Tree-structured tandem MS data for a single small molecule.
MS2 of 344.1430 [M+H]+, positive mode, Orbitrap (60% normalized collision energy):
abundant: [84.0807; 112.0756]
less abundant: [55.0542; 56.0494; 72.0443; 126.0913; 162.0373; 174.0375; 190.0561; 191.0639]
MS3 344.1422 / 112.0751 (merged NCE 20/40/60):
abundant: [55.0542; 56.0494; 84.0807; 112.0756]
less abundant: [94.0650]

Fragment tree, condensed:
C18H22N3O2S+, minus C12H12N2OS gives C6H10NO+
Question: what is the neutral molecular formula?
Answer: C18H21N3O2S
Question: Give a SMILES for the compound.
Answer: CC(=O)N1CCC(C(=O)NCc2ccnc(-c3cccs3)c2)CC1
